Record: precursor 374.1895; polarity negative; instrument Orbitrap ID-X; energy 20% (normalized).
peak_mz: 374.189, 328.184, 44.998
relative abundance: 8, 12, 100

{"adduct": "[M+HCOO]-", "formula": "C16H25F2N3O2", "smiles": "O=C(NC1CCN(C(=O)C2CC2)CC1)NC1CCC(F)(F)CC1"}
